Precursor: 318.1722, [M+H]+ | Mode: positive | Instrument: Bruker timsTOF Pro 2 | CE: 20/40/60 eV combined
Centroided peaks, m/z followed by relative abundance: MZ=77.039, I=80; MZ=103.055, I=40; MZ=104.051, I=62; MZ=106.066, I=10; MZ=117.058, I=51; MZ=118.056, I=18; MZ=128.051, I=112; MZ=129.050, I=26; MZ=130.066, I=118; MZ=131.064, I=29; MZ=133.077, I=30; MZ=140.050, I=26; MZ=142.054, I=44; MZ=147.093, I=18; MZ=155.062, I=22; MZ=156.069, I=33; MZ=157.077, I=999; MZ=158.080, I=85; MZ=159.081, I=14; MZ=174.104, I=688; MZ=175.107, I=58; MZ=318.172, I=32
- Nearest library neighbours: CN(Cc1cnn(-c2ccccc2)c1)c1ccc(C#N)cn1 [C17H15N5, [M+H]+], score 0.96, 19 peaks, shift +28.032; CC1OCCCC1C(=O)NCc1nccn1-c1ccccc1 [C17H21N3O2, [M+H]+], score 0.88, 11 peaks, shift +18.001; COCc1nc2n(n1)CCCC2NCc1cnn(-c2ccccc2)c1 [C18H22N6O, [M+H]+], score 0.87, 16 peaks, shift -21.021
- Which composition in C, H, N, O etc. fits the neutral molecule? C19H19N5
- Identify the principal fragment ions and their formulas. 174.104 C10H12N3+; 157.077 C10H9N2+; 142.054 C9H6N2+; 130.066 C9H8N+; 128.051 C9H6N+; 117.058 C8H7N+; 104.051 C7H6N+; 77.039 C6H5+
- Please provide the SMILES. Cc1cc(C)c(C#N)c(N(C)Cc2cnn(-c3ccccc3)c2)n1
